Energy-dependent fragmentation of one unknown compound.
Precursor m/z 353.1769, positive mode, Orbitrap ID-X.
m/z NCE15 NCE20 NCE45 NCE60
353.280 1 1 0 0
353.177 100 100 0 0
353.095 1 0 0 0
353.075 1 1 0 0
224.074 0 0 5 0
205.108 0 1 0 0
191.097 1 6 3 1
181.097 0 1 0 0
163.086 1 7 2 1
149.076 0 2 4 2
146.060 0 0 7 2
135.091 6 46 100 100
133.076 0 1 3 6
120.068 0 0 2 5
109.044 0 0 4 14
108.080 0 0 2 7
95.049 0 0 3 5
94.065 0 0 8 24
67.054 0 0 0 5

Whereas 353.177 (C20H22FN4O+) is the most intense fragment under gentle conditions, 135.091 (C8H11N2+) prevails under harsh ones.
{"adduct": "[M+H]+", "formula": "C20H21FN4O", "smiles": "Cc1ccc(F)cc1C1(c2noc(C3CCc4cnn(C)c4C3)n2)CC1", "name": "6-{3-[1-(5-fluoro-2-methylphenyl)cyclopropyl]-1,2,4-oxadiazol-5-yl}-1-methyl-4,5,6,7-tetrahydro-1H-indazole"}
